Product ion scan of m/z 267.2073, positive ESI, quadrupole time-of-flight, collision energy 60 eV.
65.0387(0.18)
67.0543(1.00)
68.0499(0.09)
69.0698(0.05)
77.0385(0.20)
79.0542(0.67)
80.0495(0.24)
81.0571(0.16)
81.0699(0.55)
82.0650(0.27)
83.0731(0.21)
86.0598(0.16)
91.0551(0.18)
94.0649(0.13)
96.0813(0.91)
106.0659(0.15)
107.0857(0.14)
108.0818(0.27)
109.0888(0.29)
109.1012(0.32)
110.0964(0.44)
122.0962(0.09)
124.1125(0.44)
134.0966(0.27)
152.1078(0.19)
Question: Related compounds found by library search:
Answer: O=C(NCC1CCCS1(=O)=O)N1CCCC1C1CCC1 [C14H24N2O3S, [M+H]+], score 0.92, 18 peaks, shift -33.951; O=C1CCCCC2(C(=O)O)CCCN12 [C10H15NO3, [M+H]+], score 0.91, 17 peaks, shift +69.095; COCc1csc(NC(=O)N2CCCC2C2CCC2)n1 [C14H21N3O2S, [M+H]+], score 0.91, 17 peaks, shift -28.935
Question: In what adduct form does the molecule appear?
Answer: [M+H]+
Question: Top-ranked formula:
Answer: C15H26N2O2
Question: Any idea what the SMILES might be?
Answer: O=C(NCCC1CCCO1)N1CCCC2CCCC21
